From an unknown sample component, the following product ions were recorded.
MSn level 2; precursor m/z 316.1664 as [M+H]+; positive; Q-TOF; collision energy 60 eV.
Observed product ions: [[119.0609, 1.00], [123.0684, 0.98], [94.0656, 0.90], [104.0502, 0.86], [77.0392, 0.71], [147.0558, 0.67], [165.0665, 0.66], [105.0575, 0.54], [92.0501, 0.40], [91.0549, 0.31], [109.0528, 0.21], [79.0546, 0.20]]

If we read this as [M+H]+, the neutral should be 316.1664 - 1.0073 = 315.1591 Da.
Q: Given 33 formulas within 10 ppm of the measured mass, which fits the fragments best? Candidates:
C10H21N9OS +0.5 ppm, 100%
C14H22FN3O4 -1.0 ppm, 91%
C17H21N3O3 +2.6 ppm, 100%
C11H22N7O2P +5.9 ppm, 100%
C10H18FN9O2 +7.5 ppm, 100%
Tied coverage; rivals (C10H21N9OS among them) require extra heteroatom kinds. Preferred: C17H21N3O3, +2.6 ppm, RDBE 9.
MS2 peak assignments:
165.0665 C8H9N2O2+, loss of C9H13NO
147.0558 C8H7N2O+, loss of C9H15NO2
123.0684 C7H9NO+, loss of C10H13N2O2
119.0609 C7H7N2+, loss of C10H15NO3
105.0575 C7H7N+, loss of C10H15N2O3
104.0502 C7H6N+, loss of C10H16N2O3
94.0656 C6H8N+, loss of C11H14N2O3
Structural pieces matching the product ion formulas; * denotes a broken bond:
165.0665 *C(=O)NCc1cc(C)[nH]c(=O)c1
123.0684 *Cc1cc(C)[nH]c(=O)c1
Result: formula C17H21N3O3, SMILES CC1(C)CCc2onc(C(=O)NCc3cc(C)[nH]c(=O)c3)c2C1
